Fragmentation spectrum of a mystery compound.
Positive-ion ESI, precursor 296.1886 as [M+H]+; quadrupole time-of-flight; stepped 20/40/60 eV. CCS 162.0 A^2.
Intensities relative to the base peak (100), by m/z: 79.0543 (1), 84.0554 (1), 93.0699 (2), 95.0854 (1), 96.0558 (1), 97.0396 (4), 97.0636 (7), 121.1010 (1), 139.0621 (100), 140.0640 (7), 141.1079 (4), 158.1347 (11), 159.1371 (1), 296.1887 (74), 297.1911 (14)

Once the [M+H]+ adduct is accounted for, M = 296.1886 - 1.0073 = 295.1813 Da.
Mass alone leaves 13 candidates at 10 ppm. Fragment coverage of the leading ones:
C14H22FN5O +1.6 ppm, 91%
C11H23F2N5O2 -2.2 ppm, 21%
C14H30FNS2 +3.2 ppm, 72%
C12H27FN3O2P -4.0 ppm, 21%
C11H26FN5OS -9.8 ppm, 16%
Peak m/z 84.0554 is consistent with C3H6N3+, a subformula of C14H22FN5O but not of C14H30FNS2.
Top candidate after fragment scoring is C14H22FN5O at +1.6 ppm with RDBE 6.
Candidate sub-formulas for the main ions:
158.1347 C9H17FN+, loss of C5H6N4O
141.1079 C9H14F+, loss of C5H9N5O
139.0621 C5H7N4O+, loss of C9H16FN
Fragmentation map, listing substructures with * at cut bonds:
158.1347 *N1C2CCC1CC(CCF)C2
141.1079 *C1CCC(*)CC(CCF)C1
139.0621 *C(=O)NCc1cnnn1C
Annotation: Cn1nncc1CNC(=O)N1C2CCC1CC(CCF)C2, C14H22FN5O
